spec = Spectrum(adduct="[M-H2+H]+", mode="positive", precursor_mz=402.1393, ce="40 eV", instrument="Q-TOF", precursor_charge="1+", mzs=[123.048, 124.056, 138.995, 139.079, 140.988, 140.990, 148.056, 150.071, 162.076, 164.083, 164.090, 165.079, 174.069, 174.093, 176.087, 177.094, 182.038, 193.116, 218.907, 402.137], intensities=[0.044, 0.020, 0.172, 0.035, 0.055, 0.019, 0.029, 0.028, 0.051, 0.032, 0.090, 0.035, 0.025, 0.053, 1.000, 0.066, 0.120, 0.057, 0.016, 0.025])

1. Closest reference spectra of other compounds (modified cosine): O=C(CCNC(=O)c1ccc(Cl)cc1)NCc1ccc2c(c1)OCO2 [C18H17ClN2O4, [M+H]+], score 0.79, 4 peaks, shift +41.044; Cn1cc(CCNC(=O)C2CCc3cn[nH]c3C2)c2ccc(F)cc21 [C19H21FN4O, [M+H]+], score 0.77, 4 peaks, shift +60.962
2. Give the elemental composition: C21H23ClFN3O2
3. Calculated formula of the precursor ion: C21H22ClFN3O2+
4. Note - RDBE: 11
5. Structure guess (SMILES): CC(NC(=O)c1ccccc1Cl)C(=O)NCC1CCN(c2ccc(F)cc2)C1
